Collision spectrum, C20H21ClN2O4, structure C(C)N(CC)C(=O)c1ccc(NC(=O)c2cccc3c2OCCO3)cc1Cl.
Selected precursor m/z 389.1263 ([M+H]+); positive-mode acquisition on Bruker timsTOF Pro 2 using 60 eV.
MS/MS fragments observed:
peaks = {77.039: (5, "C6H5+"), 79.054: (6, "C6H7+"), 107.013: (32, "C6H3O2+"), 107.050: (8, "C7H7O+"), 121.029: (4, "C7H5O2+"), 135.045: (7, "C8H7O2+"), 154.990: 4, 163.040: (100, "C9H7O3+")}
Ion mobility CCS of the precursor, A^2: 196.4
